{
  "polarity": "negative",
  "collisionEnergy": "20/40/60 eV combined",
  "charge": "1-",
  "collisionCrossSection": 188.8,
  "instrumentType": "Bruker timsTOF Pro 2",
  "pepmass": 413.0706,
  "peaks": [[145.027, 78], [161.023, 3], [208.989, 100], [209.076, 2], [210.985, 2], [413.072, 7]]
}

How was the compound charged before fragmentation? [M-H]-. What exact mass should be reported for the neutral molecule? 414.0774. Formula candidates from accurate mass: C17H14F4N4O2S (+1.2 ppm), C11H15Cl2F3N10 (-7.6 ppm), C12H15ClN10O3S (+9.9 ppm); 272 CHNOPSFCl formulas within 10 ppm. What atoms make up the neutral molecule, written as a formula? C17H14F4N4O2S. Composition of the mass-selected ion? C17H13F4N4O2S-. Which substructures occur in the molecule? sulfonamide, benzene ring, trifluoromethyl, aryl fluoride. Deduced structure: c1(Cn2nnc(NS(=O)(=O)c3cccc(C(F)(F)F)c3)c2C)ccccc1F.
